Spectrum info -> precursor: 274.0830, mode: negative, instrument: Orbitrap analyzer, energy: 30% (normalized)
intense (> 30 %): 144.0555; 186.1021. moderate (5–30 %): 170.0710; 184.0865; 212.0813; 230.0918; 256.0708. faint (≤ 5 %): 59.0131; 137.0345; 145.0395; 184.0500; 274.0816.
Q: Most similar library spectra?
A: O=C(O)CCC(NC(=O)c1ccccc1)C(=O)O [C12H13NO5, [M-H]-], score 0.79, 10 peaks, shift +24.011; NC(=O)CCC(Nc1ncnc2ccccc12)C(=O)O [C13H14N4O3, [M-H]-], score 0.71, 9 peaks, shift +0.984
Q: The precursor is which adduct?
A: [M-H]-
Q: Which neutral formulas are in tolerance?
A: C11H15F2N3OS (-0.4 ppm), C13H13N3O4 (-1.2 ppm), C14H14FN3S (+3.7 ppm); 11 CHNOPSFCl formulas within 5 ppm
Q: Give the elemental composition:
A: C13H13N3O4
Q: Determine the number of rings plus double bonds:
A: 9
Q: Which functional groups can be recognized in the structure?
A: carboxylic acid; benzene ring; pyrimidine
Q: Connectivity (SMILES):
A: O=C(O)CCC(Nc1ncnc2ccccc12)C(=O)O
